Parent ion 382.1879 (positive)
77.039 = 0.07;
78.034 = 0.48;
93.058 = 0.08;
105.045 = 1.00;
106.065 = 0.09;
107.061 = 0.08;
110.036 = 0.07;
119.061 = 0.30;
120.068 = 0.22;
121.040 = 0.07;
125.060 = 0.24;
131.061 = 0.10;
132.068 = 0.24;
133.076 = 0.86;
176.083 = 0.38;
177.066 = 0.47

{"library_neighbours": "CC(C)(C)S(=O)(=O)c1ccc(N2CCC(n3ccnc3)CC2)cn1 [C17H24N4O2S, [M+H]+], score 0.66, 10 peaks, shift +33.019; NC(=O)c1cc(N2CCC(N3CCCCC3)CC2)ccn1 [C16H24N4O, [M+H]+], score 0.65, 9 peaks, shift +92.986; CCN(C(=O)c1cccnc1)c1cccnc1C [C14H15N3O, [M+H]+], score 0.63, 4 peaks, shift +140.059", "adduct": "[M+H]+", "neutral_mass": "381.1801", "formula": "C20H23N5O3", "fragments": "133.076 C8H9N2+, 105.045 C6H5N2+, 78.034 C5H4N+", "rdbe": "12", "smiles": "COc1ccc(-c2noc(N3CCC(Nc4cccnc4)CC3)n2)cc1OC", "name": "N-{1-[3-(3,4-dimethoxyphenyl)-1,2,4-oxadiazol-5-yl]piperidin-4-yl}pyridin-3-amine", "instrument": "Bruker timsTOF Pro 2", "collision_energy": "60 eV", "ccs": "187.7"}
